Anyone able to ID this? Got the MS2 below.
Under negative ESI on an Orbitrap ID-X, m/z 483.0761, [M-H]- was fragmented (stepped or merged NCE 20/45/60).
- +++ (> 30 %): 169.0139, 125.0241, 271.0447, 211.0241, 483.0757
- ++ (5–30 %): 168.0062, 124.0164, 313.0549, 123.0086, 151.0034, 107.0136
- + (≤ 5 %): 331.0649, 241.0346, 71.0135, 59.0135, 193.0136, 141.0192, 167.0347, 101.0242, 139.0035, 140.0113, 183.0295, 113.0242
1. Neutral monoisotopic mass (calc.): 484.0853
2. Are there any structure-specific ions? 169.0139 = gallate
3. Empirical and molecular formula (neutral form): C20H20O14
4. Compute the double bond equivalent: 11
5. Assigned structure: O=C(OCC1OC(OC(=O)c2cc(O)c(O)c(O)c2)C(O)C(O)C1O)c1cc(O)c(O)c(O)c1
6. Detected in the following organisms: Phyllanthus emblica, Terminalia chebula, Vachellia tortilis and others
